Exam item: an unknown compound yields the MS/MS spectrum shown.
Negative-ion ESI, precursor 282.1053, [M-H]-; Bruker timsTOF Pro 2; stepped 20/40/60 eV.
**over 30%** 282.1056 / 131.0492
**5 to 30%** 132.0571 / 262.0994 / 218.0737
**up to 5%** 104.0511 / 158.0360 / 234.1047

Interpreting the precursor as [M-H]- gives M = 282.1053 + 1.0073, i.e. 283.1126 Da.
21 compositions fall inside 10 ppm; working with C16H14FN3O (+1.7 ppm; RDBE 11).
Annotated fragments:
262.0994 C16H12N3O-, loss of hydrogen fluoride (FH)
132.0571 C7H6N3-, loss of C9H7FO
131.0492 C9H7O-, loss of C7H6FN3
Substructures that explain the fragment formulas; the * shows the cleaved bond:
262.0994 *c1ccccc1CCC(=O)Nc1cccc2cn[nH]c12
132.0571 *Nc1cccc2cn[nH]c12
131.0492 *C(=O)CCc1ccccc1*
Output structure O=C(CCc1ccccc1F)Nc1cccc2cn[nH]c12, formula C16H14FN3O.
